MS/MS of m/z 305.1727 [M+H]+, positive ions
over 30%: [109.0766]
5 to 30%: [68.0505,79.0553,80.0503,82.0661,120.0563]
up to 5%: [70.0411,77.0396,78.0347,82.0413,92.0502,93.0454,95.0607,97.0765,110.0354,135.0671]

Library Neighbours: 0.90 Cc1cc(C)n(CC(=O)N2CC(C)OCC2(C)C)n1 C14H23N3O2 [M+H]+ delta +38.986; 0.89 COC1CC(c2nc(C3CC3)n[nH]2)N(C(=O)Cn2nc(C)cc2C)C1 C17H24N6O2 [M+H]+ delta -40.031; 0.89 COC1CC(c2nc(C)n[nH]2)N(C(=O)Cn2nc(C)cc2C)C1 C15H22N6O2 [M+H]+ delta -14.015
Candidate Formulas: C14H20N6O2 (+2.1 ppm), C13H25ClN4O2 (-3.9 ppm), C9H20F4N6O (+6.4 ppm), C14H22F6 (+9.4 ppm); 23 CHNOPSFCl formulas within 10 ppm
Formula: C14H20N6O2
Fragments: 120.0563 C6H6N3+, 109.0766 C6H9N2+, 92.0502 C6H6N+, 82.0661 C5H8N+, 82.0413 C3H4N3+, 80.0503 C5H6N+, 70.0411 C2H4N3+, 68.0505 C4H6N+
Smiles: Cc1cc(C)n(CC(=O)N2CC(OC)CC2c2ncn[nH]2)n1
Instrument: Bruker timsTOF Pro 2
Collision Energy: 60 eV
Ccs: 170.2
